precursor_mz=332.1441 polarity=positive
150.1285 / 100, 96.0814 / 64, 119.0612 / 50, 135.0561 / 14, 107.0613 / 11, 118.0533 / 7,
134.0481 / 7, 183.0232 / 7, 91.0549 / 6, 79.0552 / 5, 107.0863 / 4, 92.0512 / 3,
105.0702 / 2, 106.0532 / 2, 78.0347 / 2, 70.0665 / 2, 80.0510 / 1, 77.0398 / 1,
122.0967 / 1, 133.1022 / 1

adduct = [M+H]+
candidate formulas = C11H20F3N3O5 (+4.0 ppm), C17H21N3O2S (+4.2 ppm), C10H21F3N5O2P (-5.1 ppm), C10H18FN9OS (+8.8 ppm); 51 CHNOPSFCl formulas within 10 ppm
formula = C17H21N3O2S
precursor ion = C17H22N3O2S+
smiles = Cc1ncc(S(=O)(=O)N2CCCC3(CC=CCC3)C2)cc1C#N
name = 5-{2-azaspiro[5.5]undec-8-ene-2-sulfonyl}-2-methylpyridine-3-carbonitrile
instrument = Bruker timsTOF Pro 2
collision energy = 40 eV
